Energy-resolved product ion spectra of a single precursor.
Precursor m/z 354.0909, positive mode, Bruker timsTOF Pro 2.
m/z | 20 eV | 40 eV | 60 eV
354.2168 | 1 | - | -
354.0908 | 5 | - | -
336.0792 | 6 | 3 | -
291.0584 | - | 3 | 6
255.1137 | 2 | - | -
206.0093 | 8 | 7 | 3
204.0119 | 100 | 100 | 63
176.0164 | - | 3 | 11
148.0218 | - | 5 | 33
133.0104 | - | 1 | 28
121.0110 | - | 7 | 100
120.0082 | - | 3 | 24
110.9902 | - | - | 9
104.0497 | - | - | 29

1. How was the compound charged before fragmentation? [M+H]+
2. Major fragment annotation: 204.0119 C10H6NO2S+, 176.0164 C9H6NOS+, 148.0218 C8H6NS+, 120.0082 C6H2NO2+, 104.0497 C7H6N+
3. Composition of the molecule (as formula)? C18H15N3O3S
4. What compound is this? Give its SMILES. NC(=O)Cc1ccc(NC(=O)c2ccc(-c3cccs3)[nH]c2=O)cc1
